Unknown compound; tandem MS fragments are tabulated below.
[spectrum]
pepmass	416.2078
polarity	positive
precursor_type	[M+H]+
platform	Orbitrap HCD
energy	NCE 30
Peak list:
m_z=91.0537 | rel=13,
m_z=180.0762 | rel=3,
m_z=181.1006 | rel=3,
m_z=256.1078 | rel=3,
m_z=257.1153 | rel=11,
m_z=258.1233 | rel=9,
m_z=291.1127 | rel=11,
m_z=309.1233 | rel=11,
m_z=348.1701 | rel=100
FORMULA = C24H25N5O2
SMILES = O=C(NCCCn1ccnc1)c1cn(Cc2ccccc2)nc1OCc1ccccc1
